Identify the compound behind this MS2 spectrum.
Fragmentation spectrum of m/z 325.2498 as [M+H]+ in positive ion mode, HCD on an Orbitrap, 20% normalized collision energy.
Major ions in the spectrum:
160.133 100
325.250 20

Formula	C18H32N2O3
Smiles	C1(COC)CN(C(=O)NCC2(C3CCC3)CCC2)CC(C)(C)O1
